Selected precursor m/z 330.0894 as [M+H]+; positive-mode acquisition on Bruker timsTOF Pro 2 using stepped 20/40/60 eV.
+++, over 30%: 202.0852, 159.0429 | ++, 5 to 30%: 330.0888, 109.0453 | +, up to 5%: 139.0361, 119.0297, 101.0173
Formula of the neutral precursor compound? C14H14F3N3OS
Deduced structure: CN(CC(=O)Nc1nccs1)Cc1ccc(C(F)(F)F)cc1
